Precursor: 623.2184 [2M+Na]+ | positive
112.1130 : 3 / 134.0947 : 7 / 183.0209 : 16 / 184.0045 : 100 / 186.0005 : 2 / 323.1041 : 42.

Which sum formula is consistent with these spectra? C13H20N2O4S
Which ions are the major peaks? 134.0947 C7H13NNa+
SMILES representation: OC(=O)C1(NC(=O)CN2CSCC2=O)CCC(C)CC1
Which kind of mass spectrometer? Bruker timsTOF Pro 2
Collision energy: 60 eV
Collision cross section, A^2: 235.1
